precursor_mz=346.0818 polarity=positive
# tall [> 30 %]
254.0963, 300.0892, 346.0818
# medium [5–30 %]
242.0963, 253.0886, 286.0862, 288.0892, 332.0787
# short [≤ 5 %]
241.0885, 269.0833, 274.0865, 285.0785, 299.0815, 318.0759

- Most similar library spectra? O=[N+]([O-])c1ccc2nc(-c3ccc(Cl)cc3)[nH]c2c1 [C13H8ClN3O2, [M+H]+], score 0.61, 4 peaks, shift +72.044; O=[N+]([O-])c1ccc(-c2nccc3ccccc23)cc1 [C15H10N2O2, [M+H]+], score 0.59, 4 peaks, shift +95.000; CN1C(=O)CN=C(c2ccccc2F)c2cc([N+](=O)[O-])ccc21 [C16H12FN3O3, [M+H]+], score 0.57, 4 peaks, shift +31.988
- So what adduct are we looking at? [M+H]+
- Possible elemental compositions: C19H11N3O4 (-1.3 ppm), C10H17ClFN3O7 (+1.8 ppm), C12H13F6N3S (+3.1 ppm); 48 CHNOPSFCl formulas within 5 ppm
- MolecularFormula: C19H11N3O4
- Which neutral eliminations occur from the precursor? NO2 (a nitro radical) to 300.0892
- Output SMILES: O=[N+]([O-])c1ccc2c(c1)nc(-c1ccccc1)c1cc([N+](=O)[O-])ccc12
- Chemical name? 3,8-Dinitro-6-phenylphenanthridine
- Instrument: Orbitrap ID-X
- Energy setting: merged NCE 20/45/60
